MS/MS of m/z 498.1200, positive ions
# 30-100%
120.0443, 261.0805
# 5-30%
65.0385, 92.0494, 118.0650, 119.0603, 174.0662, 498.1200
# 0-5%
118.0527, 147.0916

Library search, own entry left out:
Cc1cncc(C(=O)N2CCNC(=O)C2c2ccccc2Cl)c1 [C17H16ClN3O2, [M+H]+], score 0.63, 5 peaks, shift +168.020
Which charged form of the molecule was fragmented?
[M+H]+
Determine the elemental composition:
C22H23N7OS3
Assigned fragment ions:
261.0805 C12H13N4OS+; 92.0494 C6H6N+
Connectivity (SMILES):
CCn1c(SCC(=O)Nc2nnc(SCc3cccc(C)c3)s2)nnc1-c1ccc(N)cc1
Which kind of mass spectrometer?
Orbitrap ID-X, MSn scans merged into one pseudo-MS2
Collision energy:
NCE 15/20/40/60 merged
